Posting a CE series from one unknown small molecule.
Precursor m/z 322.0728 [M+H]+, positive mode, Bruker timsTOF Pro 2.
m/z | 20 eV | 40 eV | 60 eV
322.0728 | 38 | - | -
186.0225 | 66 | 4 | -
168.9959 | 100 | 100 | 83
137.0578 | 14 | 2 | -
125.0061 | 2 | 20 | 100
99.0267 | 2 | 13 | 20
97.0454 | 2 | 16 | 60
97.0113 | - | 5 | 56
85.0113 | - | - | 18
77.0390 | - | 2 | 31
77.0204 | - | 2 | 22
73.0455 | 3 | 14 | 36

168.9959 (C7H5O3S+) rules the low-energy spectrum, and 125.0061 (C6H5OS+) rules the high-energy one.
1. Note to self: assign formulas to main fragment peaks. 186.0225 C7H8NO3S+; 168.9959 C7H5O3S+; 137.0578 C6H8F3+; 125.0061 C6H5OS+; 99.0267 C5H7S+; 77.0204 C3H3F2+
2. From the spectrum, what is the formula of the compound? C13H14F3NO3S
3. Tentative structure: C1CC1C(CC(F)(F)F)NC(=O)c1cc(C)c(C(=O)O)s1
